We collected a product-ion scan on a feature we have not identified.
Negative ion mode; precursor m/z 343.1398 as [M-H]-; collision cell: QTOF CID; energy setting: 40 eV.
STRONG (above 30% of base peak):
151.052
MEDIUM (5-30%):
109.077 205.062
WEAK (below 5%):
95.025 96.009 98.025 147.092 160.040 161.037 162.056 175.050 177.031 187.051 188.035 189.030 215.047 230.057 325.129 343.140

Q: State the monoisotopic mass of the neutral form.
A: 344.1485
Q: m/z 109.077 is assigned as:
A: C6H9N2-
Q: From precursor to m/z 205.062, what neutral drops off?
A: C7H10N2O
Q: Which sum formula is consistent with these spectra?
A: C17H20N4O4
Q: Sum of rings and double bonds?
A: 10
Q: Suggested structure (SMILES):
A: Cc1ccc([N+](=O)[O-])cc1NC(=O)CCc1nc(C2CCCC2)no1
